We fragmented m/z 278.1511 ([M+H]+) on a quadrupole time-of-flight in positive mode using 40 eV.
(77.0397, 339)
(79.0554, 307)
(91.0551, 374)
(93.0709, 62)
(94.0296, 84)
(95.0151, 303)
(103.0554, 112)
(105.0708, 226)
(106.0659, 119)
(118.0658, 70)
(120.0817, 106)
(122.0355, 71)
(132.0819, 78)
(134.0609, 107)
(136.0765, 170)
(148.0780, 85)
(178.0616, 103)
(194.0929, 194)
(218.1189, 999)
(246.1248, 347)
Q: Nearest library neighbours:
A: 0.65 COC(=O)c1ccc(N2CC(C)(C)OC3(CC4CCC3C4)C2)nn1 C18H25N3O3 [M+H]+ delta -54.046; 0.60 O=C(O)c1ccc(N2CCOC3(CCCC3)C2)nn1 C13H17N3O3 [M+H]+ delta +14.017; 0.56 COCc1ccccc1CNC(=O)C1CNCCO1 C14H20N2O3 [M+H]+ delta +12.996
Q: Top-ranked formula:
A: C14H19N3O3
Q: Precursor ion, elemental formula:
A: C14H20N3O3+
Q: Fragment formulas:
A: 246.1248 C13H16N3O2+, 91.0551 C7H7+, 77.0397 C6H5+
Q: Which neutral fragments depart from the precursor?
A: CH4O (methanol) to 246.1248
Q: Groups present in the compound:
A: ester, methoxy, morpholine
Q: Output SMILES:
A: COC(=O)c1ccc(N2CC(C)OC(C3CC3)C2)nn1
